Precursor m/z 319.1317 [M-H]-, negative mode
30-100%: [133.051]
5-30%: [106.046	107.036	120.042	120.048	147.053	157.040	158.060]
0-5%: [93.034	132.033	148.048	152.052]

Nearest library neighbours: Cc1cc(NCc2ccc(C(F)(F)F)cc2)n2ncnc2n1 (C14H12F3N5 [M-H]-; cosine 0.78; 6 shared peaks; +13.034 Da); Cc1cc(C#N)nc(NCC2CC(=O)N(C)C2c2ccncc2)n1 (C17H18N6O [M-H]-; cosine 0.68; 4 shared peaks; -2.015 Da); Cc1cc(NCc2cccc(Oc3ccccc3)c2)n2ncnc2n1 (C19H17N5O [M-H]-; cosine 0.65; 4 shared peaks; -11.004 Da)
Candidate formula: C17H16N6O
What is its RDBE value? 13
Structure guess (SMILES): COc1cc(CNc2cc(C)nc3ncnn23)c2ccccc2n1
MS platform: Bruker timsTOF Pro 2
Which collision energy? 40 eV
CCS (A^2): 182.5
